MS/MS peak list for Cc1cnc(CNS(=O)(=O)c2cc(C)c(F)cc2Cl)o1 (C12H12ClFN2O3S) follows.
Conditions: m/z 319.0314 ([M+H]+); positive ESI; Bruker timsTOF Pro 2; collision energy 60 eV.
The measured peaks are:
{"mz_array": [83.0291,84.0443,95.0297,96.0446,107.0294,108.0366,116.9903,143.0065], "intensity_array": [4,4,3,100,15,12,5,16]}
